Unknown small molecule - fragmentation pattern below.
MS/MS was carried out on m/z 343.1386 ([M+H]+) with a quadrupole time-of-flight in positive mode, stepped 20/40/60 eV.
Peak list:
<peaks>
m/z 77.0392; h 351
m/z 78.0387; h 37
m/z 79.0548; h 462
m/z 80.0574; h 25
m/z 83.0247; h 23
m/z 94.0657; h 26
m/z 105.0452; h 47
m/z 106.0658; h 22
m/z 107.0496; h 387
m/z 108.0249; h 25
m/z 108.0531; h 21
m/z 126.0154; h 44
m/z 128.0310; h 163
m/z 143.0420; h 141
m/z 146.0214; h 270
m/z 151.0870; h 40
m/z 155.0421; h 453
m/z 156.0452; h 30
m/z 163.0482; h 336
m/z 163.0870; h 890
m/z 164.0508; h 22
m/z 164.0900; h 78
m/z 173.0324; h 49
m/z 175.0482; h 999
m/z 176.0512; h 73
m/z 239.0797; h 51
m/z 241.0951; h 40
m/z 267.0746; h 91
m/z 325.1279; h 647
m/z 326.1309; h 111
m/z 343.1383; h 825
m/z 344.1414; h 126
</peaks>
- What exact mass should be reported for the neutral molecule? 342.1304
- Determine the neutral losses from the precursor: H2O (water) to 325.1279
- Determine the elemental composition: C15H17F3N4O2
- What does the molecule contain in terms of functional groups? alcohol; aniline nitrogen; pyridine; trifluoromethyl
- Translate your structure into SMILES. Cc1noc(C2CC(O)C(CNc3cccc(C(F)(F)F)n3)C2)n1
